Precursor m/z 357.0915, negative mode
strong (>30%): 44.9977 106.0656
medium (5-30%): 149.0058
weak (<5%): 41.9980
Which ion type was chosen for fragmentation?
[M+HCOO]-
What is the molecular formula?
C17H16N2O2S
Which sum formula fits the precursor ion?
C18H17N2O4S-
Note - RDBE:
11
Top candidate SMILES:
Cc1ccccc1NC(=O)NCc1cc(-c2ccoc2)cs1
Instrument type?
Orbitrap ID-X
Energy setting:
NCE 60%
